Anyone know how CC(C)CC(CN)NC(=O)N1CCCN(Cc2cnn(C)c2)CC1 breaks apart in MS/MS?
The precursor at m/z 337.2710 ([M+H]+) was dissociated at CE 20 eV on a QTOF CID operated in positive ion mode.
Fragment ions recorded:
# Ion m/z  intensity  ion
95.061  23  C5H7N2+
101.108  10  C5H13N2+
143.119  3  C7H15N2O+
195.161  100  C10H19N4+
237.172  4  C12H21N4O+
319.261  6  C17H31N6+
320.249  6  C17H30N5O+
337.272  13  C17H33N6O+
Ion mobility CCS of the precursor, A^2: 182.6
